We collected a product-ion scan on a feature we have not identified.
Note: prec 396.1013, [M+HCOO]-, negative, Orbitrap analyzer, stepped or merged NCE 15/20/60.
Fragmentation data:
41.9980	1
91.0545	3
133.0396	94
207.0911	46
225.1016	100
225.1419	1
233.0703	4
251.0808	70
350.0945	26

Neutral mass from [M+HCOO]-: 396.1013 - 44.9982 = 351.1031 Da.
Of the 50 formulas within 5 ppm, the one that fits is C19H17N3O2S (-3.0 ppm, RDBE 13).
Interpretation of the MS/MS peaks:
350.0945 C19H16N3O2S-, loss of formic acid from the adduct (CH2O2)
251.0808 C15H11N2O2-, loss of C5H7NO2S
225.1016 C14H13N2O-, loss of C6H5NO3S
207.0911 C14H11N2-, loss of C6H7NO4S
133.0396 C7H5N2O-, loss of C13H13NO3S
Possible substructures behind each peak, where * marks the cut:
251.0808 *C(=O)Nc1ccccc1NC(=O)c1ccccc1C
225.1016 *Nc1ccccc1NC(=O)c1ccccc1C
ID: Cc1ccccc1C(=O)Nc1ccccc1NC(=O)Nc1cccs1  FORMULA: C19H17N3O2S
